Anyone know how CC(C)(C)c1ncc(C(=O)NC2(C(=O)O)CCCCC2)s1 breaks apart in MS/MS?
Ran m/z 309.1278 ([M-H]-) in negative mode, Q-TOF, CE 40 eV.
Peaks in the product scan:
**Tall** 140.054 [C7H10NS-] / 182.065
**Medium** 231.152
**Short** 124.077 [C7H10NO-] / 125.062 [C7H9O2-] / 139.009 / 168.067 [C8H10NO3-] / 265.137 [C14H21N2OS-]
